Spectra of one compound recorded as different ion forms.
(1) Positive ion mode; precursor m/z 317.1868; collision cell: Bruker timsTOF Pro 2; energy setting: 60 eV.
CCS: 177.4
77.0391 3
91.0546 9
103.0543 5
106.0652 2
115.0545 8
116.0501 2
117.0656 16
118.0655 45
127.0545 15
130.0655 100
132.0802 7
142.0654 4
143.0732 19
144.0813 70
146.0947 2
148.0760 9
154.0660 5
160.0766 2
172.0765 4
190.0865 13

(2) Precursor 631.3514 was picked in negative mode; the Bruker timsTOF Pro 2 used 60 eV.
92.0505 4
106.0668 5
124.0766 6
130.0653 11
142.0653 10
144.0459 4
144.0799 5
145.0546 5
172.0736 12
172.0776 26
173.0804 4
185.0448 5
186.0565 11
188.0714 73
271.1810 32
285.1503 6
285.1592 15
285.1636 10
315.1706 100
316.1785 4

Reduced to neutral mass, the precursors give 316.1795 from 317.1868 as [M+H]+, 316.1793 from 631.3514 as [2M-H]-.
Q: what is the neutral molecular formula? C18H24N2O3
Peak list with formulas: from the [2M-H]- precursor, 315.1706 C18H23N2O3-, 285.1592 C17H21N2O2-, 271.1810 C17H23N2O-, 188.0714 C11H10NO2-, 172.0776 C11H10NO-
In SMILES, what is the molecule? CC1CCN(C(=O)CN2CC(CC(=O)O)c3ccccc32)CC1
Common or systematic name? 2-{1-[2-(4-methylpiperidin-1-yl)-2-oxoethyl]-2,3-dihydro-1H-indol-3-yl}acetic acid
